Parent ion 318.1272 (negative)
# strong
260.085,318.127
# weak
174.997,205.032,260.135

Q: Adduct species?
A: [M-H]-
Q: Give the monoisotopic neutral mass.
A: 319.1354
Q: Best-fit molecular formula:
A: C16H21N3O2S
Q: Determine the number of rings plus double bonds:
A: 8
Q: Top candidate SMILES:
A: CC1(C)Cc2c(sc(NC(=O)N3CCCCC3)c2C#N)CO1
Q: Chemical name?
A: N-(3-cyano-5,5-dimethyl-4,7-dihydro-5H-thieno[2,3-c]pyran-2-yl)-1-piperidinecarboxamide
Q: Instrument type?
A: Orbitrap ID-X
Q: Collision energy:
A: NCE 20%
